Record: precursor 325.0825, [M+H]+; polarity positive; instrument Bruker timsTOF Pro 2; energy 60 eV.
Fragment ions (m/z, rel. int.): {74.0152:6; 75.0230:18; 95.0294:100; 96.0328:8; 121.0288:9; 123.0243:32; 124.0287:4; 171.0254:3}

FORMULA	C15H14F2N2O2S
NAME	N-cyclopropyl-2-(difluoromethoxy)-N-(4-methyl-1,3-thiazol-2-yl)benzamide
SMILES	Cc1csc(N(C(=O)c2ccccc2OC(F)F)C2CC2)n1
